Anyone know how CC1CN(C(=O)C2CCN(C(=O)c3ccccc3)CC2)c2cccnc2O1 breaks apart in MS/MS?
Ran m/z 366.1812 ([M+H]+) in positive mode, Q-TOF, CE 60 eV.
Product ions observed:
77.0388 ... 65 / 105.0338 ... 100 / 110.0478 ... 21 / 151.0864 ... 7
Ion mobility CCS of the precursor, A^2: 193.4
